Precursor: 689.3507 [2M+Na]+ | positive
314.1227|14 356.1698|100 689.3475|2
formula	C16H23N5O3
precursor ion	C32H46N10NaO6+
rdbe	8
groups	ester; amide; pyrazole
name	propan-2-yl 3-({1',3',5'-trimethyl-1H,1'H-[3,4'-bipyrazol]-5-yl}formamido)propanoate
smiles	Cc1nn(C)c(C)c1-c1cc(C(=O)NCCC(=O)OC(C)C)[nH]n1
instrument	Bruker timsTOF Pro 2
collision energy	20/40/60 eV combined
ccs	261.8
